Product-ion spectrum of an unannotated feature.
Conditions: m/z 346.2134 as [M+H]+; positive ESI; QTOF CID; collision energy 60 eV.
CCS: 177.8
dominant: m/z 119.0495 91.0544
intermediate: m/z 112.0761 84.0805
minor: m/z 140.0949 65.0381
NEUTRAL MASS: 345.2052
PRECURSOR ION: C19H28N3O3+
FRAGMENTS: 119.0495 C8H7O+, 91.0544 C7H7+, 84.0805 C5H10N+
FORMULA: C19H27N3O3
RDBE: 8
GROUPS: amide; tertiary amine; benzene ring; morpholine; pyrrolidine
SMILES: Cc1ccccc1C(=O)NCC(=O)N1CCCC1CN1CCOCC1
